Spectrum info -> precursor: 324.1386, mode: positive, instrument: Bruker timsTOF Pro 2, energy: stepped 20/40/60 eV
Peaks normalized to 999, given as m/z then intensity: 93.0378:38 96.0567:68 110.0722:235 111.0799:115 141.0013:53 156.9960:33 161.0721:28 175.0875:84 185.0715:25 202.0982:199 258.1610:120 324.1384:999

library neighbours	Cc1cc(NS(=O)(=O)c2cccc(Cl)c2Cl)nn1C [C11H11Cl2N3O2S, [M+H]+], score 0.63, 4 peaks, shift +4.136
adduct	[M+H]+
formula	C15H21N3O3S
smiles	c1(OCC(C)C)ccc(S(=O)(=O)Nc2[nH]nc(C)c2C)cc1
